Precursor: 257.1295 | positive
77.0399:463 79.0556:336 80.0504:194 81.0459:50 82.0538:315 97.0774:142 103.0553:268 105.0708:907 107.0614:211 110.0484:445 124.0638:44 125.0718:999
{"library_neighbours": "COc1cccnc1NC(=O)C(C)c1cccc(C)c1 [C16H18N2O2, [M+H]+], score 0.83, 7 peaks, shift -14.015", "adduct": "[M+H]+", "formula": "C15H16N2O2", "fragments": "125.0718 C6H9N2O+, 105.0708 C8H9+, 77.0399 C6H5+", "groups": "amide; benzene ring; pyridine", "smiles": "c1(NC(=O)Cc2ccc(C)cc2)cccn(C)c1=O", "instrument": "Bruker timsTOF Pro 2", "collision_energy": "60 eV", "ccs": "158.8"}
